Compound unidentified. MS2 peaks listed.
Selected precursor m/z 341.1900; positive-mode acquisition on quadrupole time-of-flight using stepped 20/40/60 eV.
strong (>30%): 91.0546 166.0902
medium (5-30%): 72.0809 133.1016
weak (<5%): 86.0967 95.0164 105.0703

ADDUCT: [M+H]+
FORMULA: C17H28N2O3S
SMILES: CCN(C(=O)NC(c1ccccc1)C(C)C)C(C)CS(C)(=O)=O
